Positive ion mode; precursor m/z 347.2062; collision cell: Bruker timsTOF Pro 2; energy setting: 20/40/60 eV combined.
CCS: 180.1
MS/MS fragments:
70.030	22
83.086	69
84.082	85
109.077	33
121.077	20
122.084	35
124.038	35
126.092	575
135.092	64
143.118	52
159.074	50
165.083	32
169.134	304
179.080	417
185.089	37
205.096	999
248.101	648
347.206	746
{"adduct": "[M+H]+", "formula": "C16H25F3N4O", "groups": "urea, pyrrolidine, pyrazole, trifluoromethyl", "smiles": "Cc1nn(CC(F)(F)F)c(C)c1C(C)NC(=O)N1CCCC1(C)C"}
